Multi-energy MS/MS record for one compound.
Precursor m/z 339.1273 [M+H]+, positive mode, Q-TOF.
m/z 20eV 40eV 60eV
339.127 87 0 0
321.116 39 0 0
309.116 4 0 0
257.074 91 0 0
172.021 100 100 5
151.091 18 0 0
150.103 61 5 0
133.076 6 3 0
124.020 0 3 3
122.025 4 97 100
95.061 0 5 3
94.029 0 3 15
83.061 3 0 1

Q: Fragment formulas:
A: 321.116 C15H15F2N4O2+; 257.074 C11H11F2N2O3+; 172.021 C7H4F2NO2+
Q: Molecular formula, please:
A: C15H16F2N4O3
Q: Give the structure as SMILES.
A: Cn1cc(C2OCCC2NC(=O)c2ccc(OC(F)F)nc2)cn1
